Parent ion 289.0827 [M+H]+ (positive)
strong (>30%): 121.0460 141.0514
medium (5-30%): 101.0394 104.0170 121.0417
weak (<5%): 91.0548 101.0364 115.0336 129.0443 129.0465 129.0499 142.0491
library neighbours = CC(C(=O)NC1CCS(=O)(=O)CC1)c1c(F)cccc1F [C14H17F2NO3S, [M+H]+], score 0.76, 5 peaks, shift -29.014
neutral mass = 288.0744
candidate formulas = C10H8F4N6 (+2.7 ppm), C12H14F2N2O2S (+3.5 ppm), C13H13N4O2P (-7.6 ppm); 48 CHNOPSFCl formulas within 10 ppm
formula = C12H14F2N2O2S
fragments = 141.0514 C8H7F2+; 104.0170 C3H6NOS+
smiles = CC(NC(=O)CSCC(N)=O)c1ccc(F)cc1F
instrument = Bruker timsTOF Pro 2
collision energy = 40 eV
ccs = 164.1
